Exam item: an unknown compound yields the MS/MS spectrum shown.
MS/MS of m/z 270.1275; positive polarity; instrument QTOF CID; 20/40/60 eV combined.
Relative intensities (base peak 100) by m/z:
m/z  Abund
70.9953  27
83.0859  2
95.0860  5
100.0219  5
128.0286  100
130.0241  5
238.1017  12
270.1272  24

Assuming [M+H]+, what neutral mass results? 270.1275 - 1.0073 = 269.1202 Da.
Elemental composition C12H19N3O2S (+1.6 ppm, RDBE 5), picked from 19 formulas within 10 ppm.
Annotated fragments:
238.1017 C11H16N3OS+, loss of methanol (CH4O)
128.0286 C4H6N3S+, loss of C8H14O2
95.0860 C7H11+, loss of C5H9N3O2S
All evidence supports C12H19N3O2S with the connectivity COC(=O)C1(CNCc2csnn2)CCCCC1.
